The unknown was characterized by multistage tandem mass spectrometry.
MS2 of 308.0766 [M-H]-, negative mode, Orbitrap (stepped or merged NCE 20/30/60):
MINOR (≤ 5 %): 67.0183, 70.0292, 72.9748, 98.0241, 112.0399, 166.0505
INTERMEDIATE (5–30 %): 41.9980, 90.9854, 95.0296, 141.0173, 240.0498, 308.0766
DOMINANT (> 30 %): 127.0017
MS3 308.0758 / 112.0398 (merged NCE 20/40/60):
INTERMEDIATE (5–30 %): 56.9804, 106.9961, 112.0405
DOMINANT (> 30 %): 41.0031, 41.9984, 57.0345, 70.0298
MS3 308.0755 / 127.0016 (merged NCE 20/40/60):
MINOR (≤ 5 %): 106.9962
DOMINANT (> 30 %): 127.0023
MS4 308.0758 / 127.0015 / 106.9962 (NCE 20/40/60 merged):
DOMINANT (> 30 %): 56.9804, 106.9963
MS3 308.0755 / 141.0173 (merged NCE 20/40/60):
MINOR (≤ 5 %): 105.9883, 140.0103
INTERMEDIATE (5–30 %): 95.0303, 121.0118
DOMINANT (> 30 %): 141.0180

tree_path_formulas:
C15H15FNO3S-, minus C10H9FOS gives C5H6NO2-
C15H15FNO3S-, minus C9H11NO3 gives C6H4FS-, minus FH gives C6H3S-
C15H15FNO3S-, minus C8H9NO3 gives C7H6FS-
FORMULA: C15H16FNO3S
SMILES: CC(O)(CNC(=O)CSc1ccc(F)cc1)c1ccco1
